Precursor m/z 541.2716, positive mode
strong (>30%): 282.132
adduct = [2M+Na]+
formula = C12H21NO5
instrument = Bruker timsTOF Pro 2
collision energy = 40 eV
ccs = 223.4
